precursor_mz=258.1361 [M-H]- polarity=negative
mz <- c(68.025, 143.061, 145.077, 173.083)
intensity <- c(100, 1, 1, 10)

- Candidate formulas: C13H17N5O (+0.3 ppm), C13H25NS2 (+2.1 ppm), C10H18FN5O2 (-4.2 ppm)
- Provide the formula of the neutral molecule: C13H17N5O
- Give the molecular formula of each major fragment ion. 173.083 C9H9N4-, 68.025 C2H2N3-
- DBE: 8
- Identify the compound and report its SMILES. CC(CN)C(=O)Nc1cccc(Cn2cncn2)c1
- Name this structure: 3-amino-2-methyl-N-{3-[(1H-1,2,4-triazol-1-yl)methyl]phenyl}propanamide
- Instrument: Orbitrap ID-X
- Which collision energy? NCE 60
